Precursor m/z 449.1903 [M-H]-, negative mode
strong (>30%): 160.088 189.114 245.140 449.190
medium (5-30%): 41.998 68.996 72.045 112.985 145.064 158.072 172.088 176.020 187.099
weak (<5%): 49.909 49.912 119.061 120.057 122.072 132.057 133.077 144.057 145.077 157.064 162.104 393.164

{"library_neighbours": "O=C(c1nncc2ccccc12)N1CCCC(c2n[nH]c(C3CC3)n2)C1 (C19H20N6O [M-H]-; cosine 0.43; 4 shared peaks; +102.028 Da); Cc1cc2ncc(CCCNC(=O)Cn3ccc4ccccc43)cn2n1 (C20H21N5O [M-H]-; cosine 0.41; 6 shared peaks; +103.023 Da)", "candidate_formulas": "C18H31F5N2O3S (0.0 ppm), C14H30F4N8S2 (+1.1 ppm), C21H25F3N6O2 (-3.4 ppm), C12H28F2N8O8 (-5.0 ppm); 95 CHNOPSFCl formulas within 5 ppm", "formula": "C21H25F3N6O2", "precursor_ion": "C21H24F3N6O2-", "fragments": "245.140 C13H17N4O-, 189.114 C10H13N4-, 160.088 C9H10N3-, 72.045 C3H6NO-, 68.996 CF3-", "diagnostic_ions": "41.998 = cyanate", "smiles": "c1nc(OC)c(C(F)(F)F)cc1N1CCc2ncnc(NC3CCN(C(=O)CC)C3)c2C1", "name": "Leniolisib", "instrument": "Orbitrap ID-X, MSn scans merged into one pseudo-MS2", "collision_energy": "merged NCE 20/40/45/60"}
